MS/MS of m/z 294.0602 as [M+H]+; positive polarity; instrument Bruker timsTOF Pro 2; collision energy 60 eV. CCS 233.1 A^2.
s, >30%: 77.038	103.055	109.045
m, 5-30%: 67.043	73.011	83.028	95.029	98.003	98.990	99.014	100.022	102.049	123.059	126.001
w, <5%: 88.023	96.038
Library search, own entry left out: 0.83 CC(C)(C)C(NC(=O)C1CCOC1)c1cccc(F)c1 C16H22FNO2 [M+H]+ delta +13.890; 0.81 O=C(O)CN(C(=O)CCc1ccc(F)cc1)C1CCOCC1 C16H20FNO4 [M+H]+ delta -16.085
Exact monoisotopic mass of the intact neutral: 293.0522
So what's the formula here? C14H12FNO3S
Determine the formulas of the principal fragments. 126.001 C5H4NOS+; 123.059 C8H8F+; 109.045 C7H6F+; 103.055 C8H7+; 100.022 C4H6NS+; 99.014 C4H5NS+; 98.990 C4H3OS+; 77.038 C6H5+
How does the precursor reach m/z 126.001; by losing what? C9H9FO2
Any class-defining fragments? 109.045 = fluorobenzyl; 77.038 = phenyl
Report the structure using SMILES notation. O=C(CCc1ccc(F)cc1)Nc1cc(C(=O)O)cs1
